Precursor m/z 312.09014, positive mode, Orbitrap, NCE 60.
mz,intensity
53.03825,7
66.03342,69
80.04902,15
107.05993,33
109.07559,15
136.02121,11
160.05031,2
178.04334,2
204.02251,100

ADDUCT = [M+H]+
NEUTRAL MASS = 311.0841
PRECURSOR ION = C15H14N5OS+
FRAGMENTS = 204.02251 C9H6N3OS+; 109.07559 C6H9N2+; 107.05993 C6H7N2+; 80.04902 C5H6N+
FORMULA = C15H13N5OS
RDBE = 12
GROUPS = amide, pyridine, thiazole, pyrimidine
SMILES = Cc1ncnc(C(=O)Nc2nc(-c3ccccn3)cs2)c1C
